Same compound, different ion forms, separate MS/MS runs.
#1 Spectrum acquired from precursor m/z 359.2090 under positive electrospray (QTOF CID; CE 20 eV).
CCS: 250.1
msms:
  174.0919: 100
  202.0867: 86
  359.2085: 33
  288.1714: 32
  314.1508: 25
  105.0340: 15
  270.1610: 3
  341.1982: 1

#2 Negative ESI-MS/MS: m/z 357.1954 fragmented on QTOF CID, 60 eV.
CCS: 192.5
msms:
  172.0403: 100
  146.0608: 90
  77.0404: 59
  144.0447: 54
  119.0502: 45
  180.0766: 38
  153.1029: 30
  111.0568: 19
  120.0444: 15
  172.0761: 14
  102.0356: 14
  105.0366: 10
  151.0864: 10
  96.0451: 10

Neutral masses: 358.2017 from 359.2090 as [M+H]+; 358.2027 from 357.1954 as [M-H]-.
1. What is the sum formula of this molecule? C19H26N4O3
2. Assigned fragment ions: from the [M+H]+ precursor, 314.1508 C17H20N3O3+; 288.1714 C16H22N3O2+; 202.0867 C12H12NO2+; 174.0919 C11H12NO+; 105.0340 C7H5O+
3. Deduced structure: CCNC(=O)N1CCC(NC(=O)C2CCCN2C(=O)c2ccccc2)C1
